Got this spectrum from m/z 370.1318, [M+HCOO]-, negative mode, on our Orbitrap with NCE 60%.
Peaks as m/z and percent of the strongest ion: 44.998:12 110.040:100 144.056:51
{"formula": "C17H16FN5O", "smiles": "O=C(NCCn1ccc(-c2ccccn2)n1)Nc1ccc(F)cc1"}
